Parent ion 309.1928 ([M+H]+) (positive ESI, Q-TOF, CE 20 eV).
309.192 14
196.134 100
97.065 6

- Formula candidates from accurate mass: C12H25FN4O4 (-1.5 ppm), C15H24N4O3 (+2.2 ppm), C13H26F2N4S (+2.9 ppm), C14H29ClN2O3 (-3.7 ppm), C15H27ClF2N2 (+7.9 ppm); 14 CHNOPSFCl formulas within 10 ppm
- Formula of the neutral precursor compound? C15H24N4O3
- Fragment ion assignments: 196.134 C11H18NO2+; 97.065 C6H9O+
- how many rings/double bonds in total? 6
- In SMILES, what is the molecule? CCn1c(C2CC(OC)CN2CC2=CCCOC2)n[nH]c1=O
